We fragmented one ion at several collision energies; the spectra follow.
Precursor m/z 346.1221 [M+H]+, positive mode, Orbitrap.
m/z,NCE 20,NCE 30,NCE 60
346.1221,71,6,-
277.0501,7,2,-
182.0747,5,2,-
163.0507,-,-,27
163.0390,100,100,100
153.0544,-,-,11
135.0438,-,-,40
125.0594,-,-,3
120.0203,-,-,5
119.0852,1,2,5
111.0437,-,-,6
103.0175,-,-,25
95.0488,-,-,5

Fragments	163.0390 C9H7O3+, 135.0438 C8H7O2+, 103.0175 C7H3O+
Formula	C17H19N3O3S
Smiles	C(=O)(OC)c1ccc(C(=O)N2CCC(c3nnc(C)s3)CC2)cc1
